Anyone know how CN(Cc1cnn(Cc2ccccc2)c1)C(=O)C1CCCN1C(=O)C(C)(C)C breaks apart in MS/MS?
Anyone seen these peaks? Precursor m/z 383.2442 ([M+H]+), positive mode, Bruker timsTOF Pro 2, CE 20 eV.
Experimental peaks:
m/z 91.055 intensidad 4.2 "C7H7+" | m/z 154.123 intensidad 16.6 "C9H16NO+" | m/z 171.092 intensidad 100.0 "C11H11N2+" | m/z 182.118 intensidad 34.8 "C10H16NO2+"
Collision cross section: 195.6
